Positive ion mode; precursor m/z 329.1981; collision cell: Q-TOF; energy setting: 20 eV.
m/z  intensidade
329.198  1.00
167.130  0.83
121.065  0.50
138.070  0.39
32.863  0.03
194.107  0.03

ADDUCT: [M+H]+
NEUTRAL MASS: 328.1899
FORMULA: C18H24N4O2
PRECURSOR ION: C18H25N4O2+
FRAGMENTS: 167.130 C8H15N4+, 121.065 C8H9O+
NAME: 3-(4-methoxyphenyl)-1-[4-(1-methyl-1H-pyrazol-4-yl)piperazin-1-yl]propan-1-one
SMILES: n1(C)cc(N2CCN(C(=O)CCc3ccc(OC)cc3)CC2)cn1
